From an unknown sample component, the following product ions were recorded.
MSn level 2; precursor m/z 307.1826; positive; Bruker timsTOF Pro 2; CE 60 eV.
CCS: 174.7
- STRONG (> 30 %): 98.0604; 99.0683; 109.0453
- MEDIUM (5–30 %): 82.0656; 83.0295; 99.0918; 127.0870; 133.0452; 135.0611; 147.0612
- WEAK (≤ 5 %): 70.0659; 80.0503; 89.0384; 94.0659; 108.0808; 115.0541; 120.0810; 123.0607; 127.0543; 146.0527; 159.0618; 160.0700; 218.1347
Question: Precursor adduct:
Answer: [M+H]+
Question: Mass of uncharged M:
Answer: 306.1744
Question: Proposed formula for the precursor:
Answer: C17H24FN2O2+
Question: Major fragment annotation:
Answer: 127.0870 C6H11N2O+; 109.0453 C7H6F+; 99.0918 C5H11N2+; 99.0683 C5H9NO+; 98.0604 C5H8NO+
Question: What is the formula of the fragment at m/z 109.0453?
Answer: C7H6F+
Question: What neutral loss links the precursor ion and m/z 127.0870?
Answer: C11H13FO
Question: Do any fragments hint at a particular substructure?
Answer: 109.0453 = fluorobenzyl
Question: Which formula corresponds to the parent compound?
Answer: C17H23FN2O2
Question: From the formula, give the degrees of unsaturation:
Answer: 7
Question: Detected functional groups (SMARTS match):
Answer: lactam, alcohol, tertiary amine, benzene ring, piperidine, aryl fluoride
Question: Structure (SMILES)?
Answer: CN1CCC(N2CCC(O)(Cc3cccc(F)c3)CC2)C1=O
